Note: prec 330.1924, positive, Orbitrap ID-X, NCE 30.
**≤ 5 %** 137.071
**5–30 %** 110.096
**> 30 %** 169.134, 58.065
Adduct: [M+H]+
Formula: C17H23N5O2
Precursor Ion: C17H24N5O2+
Fragments: 169.134 C9H17N2O+; 137.071 C7H9N2O+; 110.096 C7H12N+; 58.065 C3H8N+
Name: N-[(1-{[5-(5-methylpyridin-3-yl)-1,2,4-oxadiazol-3-yl]methyl}piperidin-3-yl)methyl]acetamide
Smiles: CC(=O)NCC1CCCN(Cc2noc(-c3cncc(C)c3)n2)C1
